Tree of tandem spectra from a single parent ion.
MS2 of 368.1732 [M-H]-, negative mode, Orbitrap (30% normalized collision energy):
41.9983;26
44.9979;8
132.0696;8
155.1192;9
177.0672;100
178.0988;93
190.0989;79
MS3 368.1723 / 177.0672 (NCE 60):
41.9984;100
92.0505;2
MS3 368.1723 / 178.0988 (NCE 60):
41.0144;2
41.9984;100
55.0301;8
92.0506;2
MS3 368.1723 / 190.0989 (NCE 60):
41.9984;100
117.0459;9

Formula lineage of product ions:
C19H22N5O3-, minus C10H13N3O gives C9H9N2O2-
C19H22N5O3-, minus C10H10N2O2 gives C9H12N3O-
C19H22N5O3-, minus C9H10N2O2 gives C10H12N3O-
{"formula": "C19H23N5O3", "smiles": "c12ncc(C(=O)N3CCC(C4CC4)C3c3n[nH]c(=O)n3C)cc1CCOC2"}
